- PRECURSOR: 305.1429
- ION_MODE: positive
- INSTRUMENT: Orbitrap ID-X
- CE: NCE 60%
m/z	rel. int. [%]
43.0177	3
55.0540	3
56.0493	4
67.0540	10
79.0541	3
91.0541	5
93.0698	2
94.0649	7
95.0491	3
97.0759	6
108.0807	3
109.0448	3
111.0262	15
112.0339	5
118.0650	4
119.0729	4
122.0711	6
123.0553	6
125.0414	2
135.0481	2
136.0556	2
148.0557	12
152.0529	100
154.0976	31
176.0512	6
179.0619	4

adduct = [M+H]+
formula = C15H20N4OS
smiles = COc1nc(C)cc(N(C)Cc2nc3c(s2)CCCC3)n1
